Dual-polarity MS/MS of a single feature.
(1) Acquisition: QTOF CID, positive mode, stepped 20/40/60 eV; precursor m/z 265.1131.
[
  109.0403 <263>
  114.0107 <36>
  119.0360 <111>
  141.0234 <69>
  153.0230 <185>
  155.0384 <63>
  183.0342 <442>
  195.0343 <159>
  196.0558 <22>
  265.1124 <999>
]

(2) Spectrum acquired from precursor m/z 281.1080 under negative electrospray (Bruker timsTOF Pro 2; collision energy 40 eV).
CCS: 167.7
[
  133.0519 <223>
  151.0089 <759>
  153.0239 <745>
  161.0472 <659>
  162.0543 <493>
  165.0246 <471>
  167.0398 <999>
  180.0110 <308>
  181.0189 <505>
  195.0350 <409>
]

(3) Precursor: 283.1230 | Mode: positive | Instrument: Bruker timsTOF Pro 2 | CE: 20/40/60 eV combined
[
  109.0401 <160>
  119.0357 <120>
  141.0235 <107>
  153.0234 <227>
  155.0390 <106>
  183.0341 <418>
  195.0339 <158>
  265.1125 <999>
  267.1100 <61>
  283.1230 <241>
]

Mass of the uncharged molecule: 282.1164 from 265.1131 as [M+H-H2O]+, 282.1153 from 281.1080 as [M-H]-, 282.1157 from 283.1230 as [M+H]+.
1. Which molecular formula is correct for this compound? C12H18N4O2S
2. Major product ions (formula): from the [M+H-H2O]+ precursor, 195.0343 C7H7N4OS+, 183.0342 C6H7N4OS+, 153.0230 C5H5N4S+, 141.0234 C4H5N4S+, 119.0360 C5H3N4+
3. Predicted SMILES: CCC(O)(CC)CNc1ncnc2c1NC(=O)CS2
